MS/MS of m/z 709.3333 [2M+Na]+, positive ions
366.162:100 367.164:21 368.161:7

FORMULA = C19H25N3OS
FRAGMENTS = 366.162 C19H25N3NaOS+
INSTRUMENT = Bruker timsTOF Pro 2
COLLISION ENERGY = stepped 20/40/60 eV
CCS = 256.5
